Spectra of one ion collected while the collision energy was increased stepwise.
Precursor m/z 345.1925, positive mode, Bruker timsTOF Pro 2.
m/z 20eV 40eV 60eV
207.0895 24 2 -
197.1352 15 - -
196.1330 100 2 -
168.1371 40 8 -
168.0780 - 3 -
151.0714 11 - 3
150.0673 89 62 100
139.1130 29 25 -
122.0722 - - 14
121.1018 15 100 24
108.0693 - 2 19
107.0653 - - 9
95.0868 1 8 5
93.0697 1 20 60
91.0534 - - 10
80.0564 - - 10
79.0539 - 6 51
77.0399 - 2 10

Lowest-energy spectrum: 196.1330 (C11H18NO2+) on top. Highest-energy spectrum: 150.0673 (C7H8N3O+) on top.
1. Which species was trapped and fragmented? [M+H]+
2. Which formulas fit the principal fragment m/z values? 207.0895 C9H11N4O2+; 196.1330 C11H18NO2+; 168.1371 C10H18NO+; 150.0673 C7H8N3O+; 139.1130 C9H15O+; 122.0722 C6H8N3+; 121.1018 C9H13+; 108.0693 C6H8N2+
3. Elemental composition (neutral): C18H24N4O3
4. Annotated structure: c1(=O)[nH]c2ccc(NC(=O)CNC(=O)CCC3CCCCC3)cc2[nH]1
